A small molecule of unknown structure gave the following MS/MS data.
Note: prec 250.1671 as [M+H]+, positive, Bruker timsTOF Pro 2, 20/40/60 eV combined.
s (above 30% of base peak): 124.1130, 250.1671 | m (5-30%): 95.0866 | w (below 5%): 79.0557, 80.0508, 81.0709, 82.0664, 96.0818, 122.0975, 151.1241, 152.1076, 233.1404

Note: [M+H]+ assumed; M = 250.1671 - 1.0073 = 249.1598 Da.
My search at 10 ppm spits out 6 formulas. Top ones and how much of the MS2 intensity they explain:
C9H20FN5O2 -1.1 ppm, 89%
C10H24N3O2P -3.2 ppm, 89%
C12H19N5O +3.5 ppm, 96%
C12H27NS2 +5.3 ppm, 4%
C11H23NO5 +8.8 ppm, 4%
C12H19N5O was retained as the molecular formula: +3.5 ppm, RDBE 6, best fragment agreement.
Annotated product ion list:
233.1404 C12H17N4O+, loss of ammonia (H3N)
152.1076 C9H14NO+, loss of C3H6N4
124.1130 C8H14N+, loss of C4H6N4O
122.0975 C8H12N+, loss of C4H8N4O
95.0866 C7H11+, loss of C5H9N5O
82.0664 C5H8N+, loss of C7H12N4O
79.0557 C6H7+, loss of C6H13N5O
This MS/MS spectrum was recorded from O=C(NCc1c[nH]nn1)C12CCCCC1NCC2, which has the formula C12H19N5O.
